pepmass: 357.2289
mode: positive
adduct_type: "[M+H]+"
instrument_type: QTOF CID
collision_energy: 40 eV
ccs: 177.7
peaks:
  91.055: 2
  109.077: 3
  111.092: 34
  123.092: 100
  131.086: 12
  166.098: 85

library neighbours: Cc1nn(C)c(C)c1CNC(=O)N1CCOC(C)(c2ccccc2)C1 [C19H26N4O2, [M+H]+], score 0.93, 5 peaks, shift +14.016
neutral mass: 356.2212
formula: C20H28N4O2
smiles: C1CN(C(=O)NCc2c(C)nn(C)c2C)CC(CCc2ccccc2)O1
